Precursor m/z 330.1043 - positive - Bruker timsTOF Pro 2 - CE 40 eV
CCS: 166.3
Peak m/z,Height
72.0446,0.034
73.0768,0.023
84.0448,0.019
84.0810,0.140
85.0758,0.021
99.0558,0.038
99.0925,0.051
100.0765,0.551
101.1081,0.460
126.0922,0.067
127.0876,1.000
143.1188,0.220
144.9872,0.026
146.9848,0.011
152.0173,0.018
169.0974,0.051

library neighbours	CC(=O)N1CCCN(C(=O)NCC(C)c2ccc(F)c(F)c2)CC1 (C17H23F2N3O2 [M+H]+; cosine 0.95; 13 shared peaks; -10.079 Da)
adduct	[M+H]+
neutral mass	329.0965
formula	C14H20ClN3O2S
precursor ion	C14H21ClN3O2S+
rdbe	6
smiles	CC(=O)N1CCCN(C(=O)NCCc2ccc(Cl)s2)CC1
